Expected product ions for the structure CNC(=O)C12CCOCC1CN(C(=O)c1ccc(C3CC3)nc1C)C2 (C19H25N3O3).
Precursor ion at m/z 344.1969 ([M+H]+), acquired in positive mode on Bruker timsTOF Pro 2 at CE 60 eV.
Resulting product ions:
 m/z (Th) Intensity
===================
   77.039        13
   79.055        12
  103.055        11
  104.050        10
  105.070        31
  115.055        17
  117.058        73
  130.066        14
  131.073        14
  132.081       100
  160.076        33
